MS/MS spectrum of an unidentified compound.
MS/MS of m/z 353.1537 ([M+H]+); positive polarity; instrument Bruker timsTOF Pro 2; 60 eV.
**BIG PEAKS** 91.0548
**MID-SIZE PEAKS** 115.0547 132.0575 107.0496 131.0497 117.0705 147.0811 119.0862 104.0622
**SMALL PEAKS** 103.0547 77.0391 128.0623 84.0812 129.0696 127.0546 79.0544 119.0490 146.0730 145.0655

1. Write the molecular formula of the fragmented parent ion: C17H25N2O4S+
2. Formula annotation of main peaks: 147.0811 C10H11O+; 132.0575 C9H8O+; 131.0497 C9H7O+; 119.0862 C9H11+; 117.0705 C9H9+; 115.0547 C9H7+; 107.0496 C7H7O+; 91.0548 C7H7+
3. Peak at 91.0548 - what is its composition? C7H7+
4. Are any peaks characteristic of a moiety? 77.0391 = phenyl
5. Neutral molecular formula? C17H24N2O4S
6. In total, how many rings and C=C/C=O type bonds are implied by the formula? 7
7. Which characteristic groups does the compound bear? amide, methoxy, sulfonamide, benzene ring, piperidine
8. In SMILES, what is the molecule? C1CC1(C(=O)NC1CCN(S(C)(=O)=O)CC1)c1ccccc1OC
